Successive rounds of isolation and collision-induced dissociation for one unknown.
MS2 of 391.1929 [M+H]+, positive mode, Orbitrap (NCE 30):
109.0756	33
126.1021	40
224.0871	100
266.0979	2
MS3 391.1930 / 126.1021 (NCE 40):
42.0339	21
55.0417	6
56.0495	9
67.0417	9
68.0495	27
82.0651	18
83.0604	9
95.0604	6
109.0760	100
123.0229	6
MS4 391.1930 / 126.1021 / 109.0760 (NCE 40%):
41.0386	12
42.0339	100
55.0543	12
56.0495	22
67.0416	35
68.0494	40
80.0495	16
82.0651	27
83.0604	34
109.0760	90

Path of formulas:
C23H24FN4O+, minus C17H12FNO gives C6H12N3+, minus H3N gives C6H9N2+
1. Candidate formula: C23H23FN4O
2. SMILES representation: Cn1cc(CCNC(=O)CCc2c(-c3ccccc3)[nH]c3ccc(F)cc23)cn1
